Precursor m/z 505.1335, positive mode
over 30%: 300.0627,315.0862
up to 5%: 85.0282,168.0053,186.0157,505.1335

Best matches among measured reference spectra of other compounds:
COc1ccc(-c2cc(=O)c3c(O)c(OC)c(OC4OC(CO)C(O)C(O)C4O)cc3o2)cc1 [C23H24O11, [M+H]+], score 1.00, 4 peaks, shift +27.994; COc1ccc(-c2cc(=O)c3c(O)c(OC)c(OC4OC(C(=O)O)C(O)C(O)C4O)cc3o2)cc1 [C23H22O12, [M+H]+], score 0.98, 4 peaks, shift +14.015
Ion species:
[M+H]+
Give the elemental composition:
C24H24O12
Index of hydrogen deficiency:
13
Assign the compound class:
Phenylpropanoids and polyketides > Flavonoids
Biosynthetic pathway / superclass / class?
Shikimates and Phenylpropanoids > Flavonoids
Candidate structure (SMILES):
COC(=O)C1OC(Oc2cc3oc(-c4ccc(OC)cc4)cc(=O)c3c(O)c2OC)C(O)C(O)C1O
Name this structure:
Comanthosid A
Source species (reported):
Comanthosphace japonica
MS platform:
Orbitrap ID-X
Which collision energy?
NCE 20/30/60 merged
